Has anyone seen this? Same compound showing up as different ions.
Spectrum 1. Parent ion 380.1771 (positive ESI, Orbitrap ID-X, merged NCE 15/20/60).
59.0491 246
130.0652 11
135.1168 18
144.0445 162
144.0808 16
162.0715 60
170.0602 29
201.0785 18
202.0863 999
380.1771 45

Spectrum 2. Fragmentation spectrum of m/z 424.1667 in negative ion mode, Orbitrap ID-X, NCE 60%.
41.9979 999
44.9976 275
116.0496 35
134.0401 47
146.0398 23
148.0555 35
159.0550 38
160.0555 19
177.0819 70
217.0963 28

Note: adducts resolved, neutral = 379.1698 from 380.1771 as [M+H]+, 379.1685 from 424.1667 as [M+HCOO]-.
Provide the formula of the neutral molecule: C22H22FN3O2. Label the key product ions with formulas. from the [M+HCOO]- precursor, 177.0819 C10H10FN2-; 159.0550 C9H7N2O-; 148.0555 C9H7FN-; 134.0401 C8H5FN-; 41.9979 CNO-. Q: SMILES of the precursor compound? COCCn1cc(C(=O)NCCc2c[nH]c3ccc(F)cc23)c2ccccc21.
